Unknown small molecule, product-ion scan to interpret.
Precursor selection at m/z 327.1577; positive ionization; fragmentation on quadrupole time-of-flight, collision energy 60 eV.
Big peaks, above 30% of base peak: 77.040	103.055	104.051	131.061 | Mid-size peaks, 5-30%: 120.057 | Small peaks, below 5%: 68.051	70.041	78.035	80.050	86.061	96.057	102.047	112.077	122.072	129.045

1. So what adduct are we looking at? [M+H]+
2. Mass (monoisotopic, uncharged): 326.1491
3. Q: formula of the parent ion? C16H19N6O2+
4. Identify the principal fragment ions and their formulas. 131.061 C8H7N2+; 120.057 C6H6N3+; 104.051 C7H6N+; 77.040 C6H5+
5. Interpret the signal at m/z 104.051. C7H6N+
6. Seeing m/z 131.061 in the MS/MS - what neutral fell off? C8H12N4O2
7. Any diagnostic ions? 77.040 = phenyl
8. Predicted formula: C16H18N6O2
9. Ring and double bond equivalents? 11
10. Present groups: amide, methoxy, benzene ring, pyrrolidine, pyrazole
11. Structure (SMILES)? COC1CC(c2ncn[nH]2)N(C(=O)Cn2ncc3ccccc32)C1
